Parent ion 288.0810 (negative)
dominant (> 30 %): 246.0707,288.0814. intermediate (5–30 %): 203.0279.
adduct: [M-H]-
neutral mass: 289.0885
formula: C14H15N3O2S
fragments: 246.0707 C12H12N3OS-, 203.0279 C10H7N2OS-
smiles: CC(=O)NCCNC(=O)c1ccc(-c2cscn2)cc1
instrument: Bruker timsTOF Pro 2
collision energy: 20 eV
ccs: 174.0
